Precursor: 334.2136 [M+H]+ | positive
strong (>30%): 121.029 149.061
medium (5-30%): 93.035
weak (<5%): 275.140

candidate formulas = C18H27N3O3 (+3.2 ppm), C16H24FN7 (-4.2 ppm), C12H28N7O2P (+6.3 ppm), C13H25F2N7O (-7.6 ppm), C15H29ClFN5 (-9.7 ppm); 18 CHNOPSFCl formulas within 10 ppm
formula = C18H27N3O3
fragments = 149.061 C9H9O2+, 121.029 C7H5O2+, 93.035 C6H5O+
rdbe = 7
groups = amide, urea, benzene ring, piperidine
smiles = CCOc1ccc(C(=O)N2CCC(NC(=O)N(C)CC)CC2)cc1
name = 1-[1-(4-ethoxybenzoyl)piperidin-4-yl]-3-ethyl-3-methylurea
instrument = Bruker timsTOF Pro 2
collision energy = 40 eV
ccs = 185.8
